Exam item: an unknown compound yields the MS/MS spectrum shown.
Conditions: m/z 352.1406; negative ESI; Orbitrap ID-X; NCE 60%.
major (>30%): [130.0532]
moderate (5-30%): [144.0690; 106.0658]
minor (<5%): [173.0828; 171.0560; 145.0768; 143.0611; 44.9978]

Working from [M+HCOO]-: M = 352.1406 - 44.9982 = 307.1424 Da.
Note: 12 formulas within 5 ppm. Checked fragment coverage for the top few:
C12H17F4N5 +1.3 ppm, 96%
C14H23F2NO2S +2.1 ppm, 11%
C17H17N5O -3.0 ppm, 100%
C9H19ClFN9 -3.9 ppm, 93%
C10H22N5O4P +4.7 ppm, 93%
Final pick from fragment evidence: C17H17N5O, at -3.0 ppm, RDBE 12.
Assign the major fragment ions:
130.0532 C8H6N2-, loss of C10H12N3O3
106.0658 C7H8N-, loss of C11H10N4O3
Fragment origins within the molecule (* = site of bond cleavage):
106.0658 *Nc1ccccc1C
This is DDX3-IN-1 (C17H17N5O): Cc1cn(-c2ccc(NC(=O)Nc3ccccc3C)cc2)nn1
